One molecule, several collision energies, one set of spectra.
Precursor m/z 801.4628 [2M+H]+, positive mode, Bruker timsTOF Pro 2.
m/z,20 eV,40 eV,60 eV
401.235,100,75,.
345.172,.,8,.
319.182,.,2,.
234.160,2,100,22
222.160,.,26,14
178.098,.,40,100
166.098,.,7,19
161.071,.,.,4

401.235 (C22H30FN4O2+) dominates at low energy and 178.098 (C9H12N3O+) at high energy.
Q: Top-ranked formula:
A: C22H29FN4O2
Q: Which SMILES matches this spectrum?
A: CC(C(=O)NCC1CC(=O)N(C(C)(C)C)C1c1cnn(C)c1)c1ccccc1F
